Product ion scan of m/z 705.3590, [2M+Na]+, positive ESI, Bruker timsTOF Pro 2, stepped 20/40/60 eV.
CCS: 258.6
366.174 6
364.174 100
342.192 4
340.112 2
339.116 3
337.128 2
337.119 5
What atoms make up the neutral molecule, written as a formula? C18H23N5O2
